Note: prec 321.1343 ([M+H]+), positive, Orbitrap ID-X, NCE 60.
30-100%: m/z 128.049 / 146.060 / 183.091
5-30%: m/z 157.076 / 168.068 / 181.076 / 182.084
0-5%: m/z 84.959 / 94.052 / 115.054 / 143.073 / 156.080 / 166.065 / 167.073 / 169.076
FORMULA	C18H16N4O2
SMILES	N1(c2ccc3ccccc3n2)CC(Oc2ccnc(C(N)=O)c2)C1
